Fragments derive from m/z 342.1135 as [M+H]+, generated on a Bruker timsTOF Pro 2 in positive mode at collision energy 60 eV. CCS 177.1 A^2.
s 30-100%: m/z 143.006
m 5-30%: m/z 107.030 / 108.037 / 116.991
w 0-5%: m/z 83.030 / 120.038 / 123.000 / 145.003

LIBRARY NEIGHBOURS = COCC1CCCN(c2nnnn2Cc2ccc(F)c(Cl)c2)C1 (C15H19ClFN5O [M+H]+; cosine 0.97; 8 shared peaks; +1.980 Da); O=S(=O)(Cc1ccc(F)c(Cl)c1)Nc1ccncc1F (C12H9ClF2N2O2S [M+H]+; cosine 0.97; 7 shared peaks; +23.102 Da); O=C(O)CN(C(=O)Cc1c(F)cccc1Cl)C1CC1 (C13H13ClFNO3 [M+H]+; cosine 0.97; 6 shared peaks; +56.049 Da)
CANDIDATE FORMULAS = C11H20FN3O6S (+1.6 ppm), C14H17ClFN5O2 (+2.2 ppm), C8H17F5N5O2P (+6.5 ppm), C17H15F4NO2 (+6.8 ppm), C11H21ClFN5O2S (-7.7 ppm); 74 CHNOPSFCl formulas within 10 ppm
FORMULA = C14H17ClFN5O2
PRECURSOR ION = C14H18ClFN5O2+
GROUPS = benzene ring, aryl fluoride, aryl chloride
SMILES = C(C1COCCO1)N(C)c1nnnn1Cc1ccc(F)c(Cl)c1
